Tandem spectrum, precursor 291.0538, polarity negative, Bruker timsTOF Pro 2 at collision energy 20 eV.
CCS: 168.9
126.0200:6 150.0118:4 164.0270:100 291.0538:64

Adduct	[M-H]-
Formula	C14H13ClN2O3
Fragments	164.0270 C9H7ClN-, 150.0118 C8H5ClN-, 126.0200 C5H4NO3-
Smiles	Cn1c(C(=O)NC2(C(=O)O)CC2)c(Cl)c2ccccc21
